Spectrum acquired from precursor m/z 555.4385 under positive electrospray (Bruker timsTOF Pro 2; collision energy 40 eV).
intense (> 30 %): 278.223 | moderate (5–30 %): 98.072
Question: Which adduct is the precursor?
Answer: [2M+H]+
Question: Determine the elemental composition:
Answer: C16H27N3O
Question: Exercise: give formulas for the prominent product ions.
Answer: 278.223 C16H28N3O+; 98.072 C4H8N3+
Question: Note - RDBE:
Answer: 5
Question: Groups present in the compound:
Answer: amide, imidazole
Question: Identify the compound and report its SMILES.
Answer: CC(C)(C)C1CCC(CC(=O)NCc2ncc[nH]2)CC1
Question: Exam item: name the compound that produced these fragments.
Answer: 2-(4-tert-butylcyclohexyl)-N-[(1H-imidazol-2-yl)methyl]acetamide
